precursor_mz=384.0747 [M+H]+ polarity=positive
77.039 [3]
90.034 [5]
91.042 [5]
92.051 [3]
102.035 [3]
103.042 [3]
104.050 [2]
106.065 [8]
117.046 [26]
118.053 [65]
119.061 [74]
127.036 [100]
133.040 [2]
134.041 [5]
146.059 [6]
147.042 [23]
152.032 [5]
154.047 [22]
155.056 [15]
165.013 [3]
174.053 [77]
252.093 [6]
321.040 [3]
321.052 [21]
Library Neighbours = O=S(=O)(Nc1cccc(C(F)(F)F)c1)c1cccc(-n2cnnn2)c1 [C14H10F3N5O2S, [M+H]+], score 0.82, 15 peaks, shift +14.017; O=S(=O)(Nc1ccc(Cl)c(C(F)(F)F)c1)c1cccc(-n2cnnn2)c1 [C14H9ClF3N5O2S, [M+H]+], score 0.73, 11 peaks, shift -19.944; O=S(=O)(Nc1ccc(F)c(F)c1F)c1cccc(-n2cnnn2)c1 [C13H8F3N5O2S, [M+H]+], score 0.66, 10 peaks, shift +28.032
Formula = C15H12F3N5O2S
Fragments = 174.053 C8H7F3N+; 147.042 C7H6F3+; 106.065 C7H8N+; 77.039 C6H5+
Diagnostic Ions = 77.039 = phenyl
Groups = aniline nitrogen; sulfonamide; benzene ring; trifluoromethyl
Name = N-[4-methyl-3-(trifluoromethyl)phenyl]-3-(1H-1,2,3,4-tetrazol-1-yl)benzene-1-sulfonamide
Smiles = Cc1ccc(NS(=O)(=O)c2cccc(-n3cnnn3)c2)cc1C(F)(F)F
Instrument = Bruker timsTOF Pro 2
Collision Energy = 40 eV
Ccs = 180.5
